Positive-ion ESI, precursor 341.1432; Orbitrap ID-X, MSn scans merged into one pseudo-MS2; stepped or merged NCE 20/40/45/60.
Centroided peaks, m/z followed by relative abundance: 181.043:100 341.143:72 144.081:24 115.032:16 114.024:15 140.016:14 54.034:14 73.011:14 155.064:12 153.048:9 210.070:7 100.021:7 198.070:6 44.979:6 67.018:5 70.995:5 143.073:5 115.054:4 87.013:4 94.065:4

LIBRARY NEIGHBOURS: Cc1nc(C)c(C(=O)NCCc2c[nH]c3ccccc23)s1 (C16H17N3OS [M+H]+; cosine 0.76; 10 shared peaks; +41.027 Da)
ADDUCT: [M+H]+
NEUTRAL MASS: 340.1358
CANDIDATE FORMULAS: C18H20N4OS (+0.4 ppm), C10H24N6O3S2 (+2.3 ppm), C15H27ClFO3P (-3.3 ppm), C11H17FN10S (+5.0 ppm); 32 CHNOPSFCl formulas within 5 ppm
FORMULA: C18H20N4OS
CLASS: Organoheterocyclic compounds > Indoles and derivatives > Indoles
SMILES: Cc1nc(NC2CC2)sc1C(=O)NCCc1c[nH]c2ccccc12
